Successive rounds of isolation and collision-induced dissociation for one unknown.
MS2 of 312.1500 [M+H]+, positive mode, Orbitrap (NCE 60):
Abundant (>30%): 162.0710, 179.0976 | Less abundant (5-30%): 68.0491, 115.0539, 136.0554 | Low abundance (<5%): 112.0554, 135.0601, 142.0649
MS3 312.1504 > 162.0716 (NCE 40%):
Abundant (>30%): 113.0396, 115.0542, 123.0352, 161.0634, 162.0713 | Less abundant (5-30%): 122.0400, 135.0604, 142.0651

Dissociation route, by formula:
C18H19FN3O+ -(C8H10N2O)-> C10H9FN+
1. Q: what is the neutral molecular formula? C18H18FN3O
2. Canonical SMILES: Cc1cccc(NC(=O)N(C2=NCCC2)c2cccc(F)c2)c1
